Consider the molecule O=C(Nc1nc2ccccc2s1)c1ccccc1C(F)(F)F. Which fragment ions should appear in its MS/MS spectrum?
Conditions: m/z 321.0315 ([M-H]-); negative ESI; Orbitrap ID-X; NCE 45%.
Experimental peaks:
{"mass": [145.026, 189.016, 253.023, 261.012, 281.018, 301.024, 321.031], "height": [1.00, 0.05, 0.06, 0.04, 0.14, 0.03, 0.14], "ann": ["C7H4F3-", "", "C14H6FN2S-", "C15H5N2OS-", "C15H6FN2OS-", "C15H7F2N2OS-", "C15H8F3N2OS-"]}
